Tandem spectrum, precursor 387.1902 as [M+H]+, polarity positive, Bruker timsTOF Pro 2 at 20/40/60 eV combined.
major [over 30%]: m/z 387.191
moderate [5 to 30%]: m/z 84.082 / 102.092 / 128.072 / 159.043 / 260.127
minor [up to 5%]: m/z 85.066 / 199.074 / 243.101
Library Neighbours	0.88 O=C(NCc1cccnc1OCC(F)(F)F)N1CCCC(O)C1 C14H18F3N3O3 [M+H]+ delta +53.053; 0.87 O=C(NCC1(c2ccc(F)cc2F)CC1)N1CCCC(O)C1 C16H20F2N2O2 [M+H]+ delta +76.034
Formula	C19H25F3N2O3
Precursor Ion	C19H26F3N2O3+
Diagnostic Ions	84.082 = tetrahydropyridinium (piperidine type)
Smiles	O=C(NCC1(c2cccc(C(F)(F)F)c2)CCOCC1)N1CCCC(O)C1
Name	3-hydroxy-N-({4-[3-(trifluoromethyl)phenyl]oxan-4-yl}methyl)piperidine-1-carboxamide
